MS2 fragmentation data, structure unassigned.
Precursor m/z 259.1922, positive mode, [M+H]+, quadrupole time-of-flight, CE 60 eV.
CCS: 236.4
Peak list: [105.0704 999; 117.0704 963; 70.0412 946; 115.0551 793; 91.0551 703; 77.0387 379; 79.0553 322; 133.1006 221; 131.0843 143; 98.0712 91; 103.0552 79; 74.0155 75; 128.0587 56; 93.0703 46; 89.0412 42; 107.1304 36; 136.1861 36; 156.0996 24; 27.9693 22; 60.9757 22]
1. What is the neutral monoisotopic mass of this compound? 258.1844
2. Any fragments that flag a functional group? 91.0551 = benzyl/tropylium, 77.0387 = phenyl
3. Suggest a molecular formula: C15H22N4
4. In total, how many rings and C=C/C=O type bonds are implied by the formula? 7
5. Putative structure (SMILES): CCn1cnnc1CNC(C)c1ccc(C)c(C)c1
6. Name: [1-(3,4-dimethylphenyl)ethyl][(4-ethyl-4H-1,2,4-triazol-3-yl)methyl]amine
